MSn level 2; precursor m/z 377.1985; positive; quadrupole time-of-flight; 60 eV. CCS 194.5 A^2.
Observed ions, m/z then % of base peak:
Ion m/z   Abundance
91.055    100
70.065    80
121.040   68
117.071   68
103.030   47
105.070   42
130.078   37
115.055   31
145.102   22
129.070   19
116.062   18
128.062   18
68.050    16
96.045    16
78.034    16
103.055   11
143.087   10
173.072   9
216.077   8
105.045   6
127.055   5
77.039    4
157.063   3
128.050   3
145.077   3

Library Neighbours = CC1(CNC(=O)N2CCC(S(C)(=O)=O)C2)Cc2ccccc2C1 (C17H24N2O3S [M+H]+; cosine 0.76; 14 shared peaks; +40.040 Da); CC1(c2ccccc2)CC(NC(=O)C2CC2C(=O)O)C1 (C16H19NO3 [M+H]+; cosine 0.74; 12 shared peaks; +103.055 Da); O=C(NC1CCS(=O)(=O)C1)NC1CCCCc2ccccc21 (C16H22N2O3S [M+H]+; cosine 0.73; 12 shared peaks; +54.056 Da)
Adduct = [M+H]+
Candidate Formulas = C22H24N4O2 (+3.4 ppm), C19H25F5N2 (-6.8 ppm), C14H31F3N4S2 (-8.0 ppm); 68 CHNOPSFCl formulas within 10 ppm
Formula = C22H24N4O2
Fragments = 121.040 C6H5N2O+; 91.055 C7H7+; 70.065 C4H8N+
Rdbe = 13
Smiles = N#Cc1ccc(OC2CCN(C(=O)NCC3(Cc4ccccc4)CC3)C2)nc1
